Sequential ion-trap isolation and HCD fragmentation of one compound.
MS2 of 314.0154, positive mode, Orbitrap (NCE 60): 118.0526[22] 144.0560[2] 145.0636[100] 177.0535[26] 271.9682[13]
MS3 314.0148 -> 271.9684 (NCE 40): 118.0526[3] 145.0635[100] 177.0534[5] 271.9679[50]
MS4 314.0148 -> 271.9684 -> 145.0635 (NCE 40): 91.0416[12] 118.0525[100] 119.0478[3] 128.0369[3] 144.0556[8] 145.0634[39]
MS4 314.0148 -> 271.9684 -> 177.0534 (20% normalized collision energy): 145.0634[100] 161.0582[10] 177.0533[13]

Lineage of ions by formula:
C11H13IN3+ -(C3H6)-> C8H7IN3+ -(I)-> C8H7N3+
Adduct	[M+H]+
Formula	C11H12IN3
Smiles	CC(C)Nc1ncnc2ccc(I)cc12
